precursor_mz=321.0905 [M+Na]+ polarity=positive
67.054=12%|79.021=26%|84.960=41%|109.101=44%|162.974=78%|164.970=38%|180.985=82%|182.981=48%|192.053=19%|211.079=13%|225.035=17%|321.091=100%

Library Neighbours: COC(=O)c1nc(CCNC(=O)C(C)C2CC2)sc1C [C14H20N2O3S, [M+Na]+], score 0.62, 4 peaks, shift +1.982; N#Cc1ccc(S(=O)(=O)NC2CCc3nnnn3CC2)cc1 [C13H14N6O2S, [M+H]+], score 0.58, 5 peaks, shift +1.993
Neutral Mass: 298.1001
Formula: C14H14N6S
Smiles: Cc1cc(SCc2cnn(C)n2)nc(-c2ccccn2)n1
Instrument: Orbitrap ID-X
Collision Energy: NCE 30
